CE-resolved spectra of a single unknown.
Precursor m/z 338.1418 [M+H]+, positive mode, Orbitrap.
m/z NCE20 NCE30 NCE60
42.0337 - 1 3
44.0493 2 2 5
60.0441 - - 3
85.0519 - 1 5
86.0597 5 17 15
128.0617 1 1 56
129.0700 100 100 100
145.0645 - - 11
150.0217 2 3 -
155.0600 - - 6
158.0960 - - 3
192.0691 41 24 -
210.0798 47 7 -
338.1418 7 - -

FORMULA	C17H23NO4S
SMILES	CC(C)S(=O)(=O)CC(=O)N1CCOC2(CCc3ccccc32)C1
